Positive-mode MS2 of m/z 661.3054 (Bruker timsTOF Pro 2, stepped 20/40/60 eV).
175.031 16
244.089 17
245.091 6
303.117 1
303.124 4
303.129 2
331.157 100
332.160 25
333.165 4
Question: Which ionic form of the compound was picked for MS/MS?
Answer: [2M+H]+
Question: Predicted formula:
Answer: C17H19FN4O2
Question: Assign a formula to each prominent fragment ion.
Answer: 331.157 C17H20FN4O2+; 175.031 C9H4FN2O+
Question: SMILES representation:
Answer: O=C(c1cc2nccnc2cc1F)N1CCC(N2CCOCC2)C1
